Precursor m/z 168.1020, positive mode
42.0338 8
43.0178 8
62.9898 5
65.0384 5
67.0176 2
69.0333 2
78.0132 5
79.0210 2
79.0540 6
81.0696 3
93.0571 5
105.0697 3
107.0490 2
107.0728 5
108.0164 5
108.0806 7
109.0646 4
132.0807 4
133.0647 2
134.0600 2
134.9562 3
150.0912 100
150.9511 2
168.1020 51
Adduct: [M+H]+
Neutral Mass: 167.0946
Formula: C9H13NO2
Fragments: 150.0912 C9H12NO+, 43.0178 C2H3O+, 42.0338 C2H4N+
Neutral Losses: H2O (water) to 150.0912
Class: Hydropyridines
Smiles: CC(=O)C1=C(C)NC(C)CC1=O
Instrument: Orbitrap ID-X
Collision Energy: stepped or merged NCE 20/30/60
